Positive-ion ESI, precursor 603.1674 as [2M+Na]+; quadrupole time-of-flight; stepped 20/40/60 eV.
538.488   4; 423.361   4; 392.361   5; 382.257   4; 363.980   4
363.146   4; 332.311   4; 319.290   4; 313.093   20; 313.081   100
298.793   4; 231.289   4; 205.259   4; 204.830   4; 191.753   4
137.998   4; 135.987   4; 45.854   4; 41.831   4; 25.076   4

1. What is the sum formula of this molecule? C15H15FN2OS
2. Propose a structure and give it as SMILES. c1(-c2ccncc2C)ccc(C(=O)N2CCC(F)C2)s1
